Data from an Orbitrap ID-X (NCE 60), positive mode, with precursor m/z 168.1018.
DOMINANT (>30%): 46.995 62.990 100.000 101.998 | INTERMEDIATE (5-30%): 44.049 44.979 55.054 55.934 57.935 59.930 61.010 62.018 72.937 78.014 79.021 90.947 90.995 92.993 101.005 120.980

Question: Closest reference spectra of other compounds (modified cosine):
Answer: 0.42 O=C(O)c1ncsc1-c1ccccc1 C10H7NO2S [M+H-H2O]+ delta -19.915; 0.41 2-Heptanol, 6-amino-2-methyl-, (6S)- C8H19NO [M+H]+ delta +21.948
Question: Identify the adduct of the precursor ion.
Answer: [M+H-H2O]+
Question: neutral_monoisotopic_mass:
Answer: 185.1052
Question: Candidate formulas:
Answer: C9H15NO3 (-0.6 ppm)
Question: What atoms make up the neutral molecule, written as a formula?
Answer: C9H15NO3
Question: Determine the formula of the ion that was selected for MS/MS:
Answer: C9H14NO2+
